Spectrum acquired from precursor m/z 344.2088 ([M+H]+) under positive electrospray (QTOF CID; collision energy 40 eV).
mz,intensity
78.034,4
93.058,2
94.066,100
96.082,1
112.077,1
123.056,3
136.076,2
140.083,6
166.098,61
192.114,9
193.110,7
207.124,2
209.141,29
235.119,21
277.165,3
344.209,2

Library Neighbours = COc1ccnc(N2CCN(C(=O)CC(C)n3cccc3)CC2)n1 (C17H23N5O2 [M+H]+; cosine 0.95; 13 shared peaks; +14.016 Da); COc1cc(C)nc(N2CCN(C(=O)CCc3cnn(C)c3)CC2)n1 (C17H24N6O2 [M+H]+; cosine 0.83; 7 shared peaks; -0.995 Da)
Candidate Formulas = C9H27FN9O2P (+1.7 ppm), C18H25N5O2 (+2.0 ppm), C14H30FNO7 (+2.6 ppm), C16H30N3O3P (-2.8 ppm); 29 CHNOPSFCl formulas within 10 ppm
Formula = C18H25N5O2
Fragments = 209.141 C10H17N4O+, 166.098 C8H12N3O+, 94.066 C6H8N+
Smiles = COc1cc(C)nc(N2CCN(C(=O)CC(C)n3cccc3)CC2)n1
Name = 1-[4-(4-methoxy-6-methylpyrimidin-2-yl)piperazin-1-yl]-3-(1H-pyrrol-1-yl)butan-1-one
